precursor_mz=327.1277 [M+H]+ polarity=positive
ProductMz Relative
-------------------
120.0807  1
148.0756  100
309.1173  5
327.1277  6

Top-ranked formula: C17H18N4OS
Which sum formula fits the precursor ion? C17H19N4OS+
Annotated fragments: 309.1173 C17H17N4S+; 148.0756 C9H10NO+
Functional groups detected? amide, aniline nitrogen, benzene ring, thiophene, pyrazole
Proper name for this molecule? 3-(DIMETHYLAMINO)-N-[2-METHYL-5-(1H-PYRAZOL-5-YL)THIOPHEN-3-YL]BENZAMIDE
Compound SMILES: Cc1sc(-c2ccn[nH]2)cc1NC(=O)c1cccc(N(C)C)c1
Instrument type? Orbitrap ID-X
Energy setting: NCE 20%
